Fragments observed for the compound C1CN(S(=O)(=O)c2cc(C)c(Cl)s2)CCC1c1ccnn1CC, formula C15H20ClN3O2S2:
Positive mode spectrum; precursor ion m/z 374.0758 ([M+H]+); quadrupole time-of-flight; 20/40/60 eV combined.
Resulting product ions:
95.061 8 C5H7N2+
118.972 9 C4H4ClS+
123.092 18 C7H11N2+
130.972 5 C5H4ClS+
137.108 9 C8H13N2+
146.967 9
194.934 22 C5H4ClO2S2+
374.077 100 C15H21ClN3O2S2+
